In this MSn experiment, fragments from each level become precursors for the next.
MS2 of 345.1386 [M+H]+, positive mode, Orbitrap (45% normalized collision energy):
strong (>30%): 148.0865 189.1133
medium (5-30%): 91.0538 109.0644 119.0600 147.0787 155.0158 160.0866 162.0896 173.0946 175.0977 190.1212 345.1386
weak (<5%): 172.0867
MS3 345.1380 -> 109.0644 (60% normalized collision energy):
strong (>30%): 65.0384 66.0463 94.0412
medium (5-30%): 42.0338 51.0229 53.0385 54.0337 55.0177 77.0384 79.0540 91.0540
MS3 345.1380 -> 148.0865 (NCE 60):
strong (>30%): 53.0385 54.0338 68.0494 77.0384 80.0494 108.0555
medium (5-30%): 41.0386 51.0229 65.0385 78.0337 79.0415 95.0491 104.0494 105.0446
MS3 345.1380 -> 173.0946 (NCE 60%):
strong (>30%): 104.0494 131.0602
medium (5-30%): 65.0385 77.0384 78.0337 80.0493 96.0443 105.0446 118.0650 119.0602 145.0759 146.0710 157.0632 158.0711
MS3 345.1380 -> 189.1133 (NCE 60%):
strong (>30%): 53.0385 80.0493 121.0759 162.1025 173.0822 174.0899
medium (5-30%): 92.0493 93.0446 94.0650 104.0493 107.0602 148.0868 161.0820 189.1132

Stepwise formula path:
C17H21N4O2S+ -(C9H11NO2S)-> C8H10N3+
C17H21N4O2S+ -(C7H10NO2S)-> C10H11N3+
C17H21N4O2S+ -(C7H8O2S)-> C10H13N4+
1. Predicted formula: C17H20N4O2S
2. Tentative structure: Cc1cccc(S(=O)(=O)NCCCc2cnc3cc(C)nn3c2)c1
